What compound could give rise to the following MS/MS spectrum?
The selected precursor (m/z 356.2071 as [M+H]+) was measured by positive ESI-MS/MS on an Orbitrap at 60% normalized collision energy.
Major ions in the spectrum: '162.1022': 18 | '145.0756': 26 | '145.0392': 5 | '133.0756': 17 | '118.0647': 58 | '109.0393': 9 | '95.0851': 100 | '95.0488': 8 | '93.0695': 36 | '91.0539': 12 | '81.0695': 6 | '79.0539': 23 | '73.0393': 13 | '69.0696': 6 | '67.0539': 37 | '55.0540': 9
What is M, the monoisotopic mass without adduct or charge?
355.2008
Formula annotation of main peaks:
118.0647 C8H8N+; 95.0851 C7H11+; 67.0539 C5H7+
The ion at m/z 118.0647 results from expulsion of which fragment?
C11H18N4O2
What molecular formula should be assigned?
C19H25N5O2
How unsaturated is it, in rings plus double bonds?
10
Candidate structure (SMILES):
Cc1ccc(-c2nnn(CC(=O)NC3CCCC34CCOCC4)n2)cc1
